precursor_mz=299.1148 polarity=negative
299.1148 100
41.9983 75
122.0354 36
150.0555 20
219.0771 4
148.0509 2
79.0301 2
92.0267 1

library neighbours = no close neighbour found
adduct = [M-H]-
neutral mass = 300.1222
candidate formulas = C11H21FO8 (+0.1 ppm), C15H16N4O3 (-0.5 ppm), C15H24O2S2 (+1.0 ppm), C10H17ClN8O (+2.3 ppm), C12H17FN4O4 (-4.4 ppm); 19 CHNOPSFCl formulas within 5 ppm
formula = C15H16N4O3
precursor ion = C15H15N4O3-
groups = amide; methoxy; benzene ring
smiles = c1cncc(C(=O)NCCNC(=O)c2cccc(OC)c2)n1
name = N-(2-{[(3-methoxyphenyl)carbonyl]amino}ethyl)pyrazine-2-carboxamide
instrument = Orbitrap ID-X, MSn scans merged into one pseudo-MS2
collision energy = merged NCE 20/30/40/60
